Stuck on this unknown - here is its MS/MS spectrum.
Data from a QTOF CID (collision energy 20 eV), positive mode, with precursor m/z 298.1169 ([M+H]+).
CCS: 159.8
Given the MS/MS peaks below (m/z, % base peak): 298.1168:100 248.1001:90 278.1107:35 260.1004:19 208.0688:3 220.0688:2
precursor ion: C14H15F3N3O+
neutral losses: FH (hydrogen fluoride) to 278.1107
formula: C14H14F3N3O
smiles: OCC1(F)CCCN(c2cnc3cc(F)c(F)cc3n2)C1
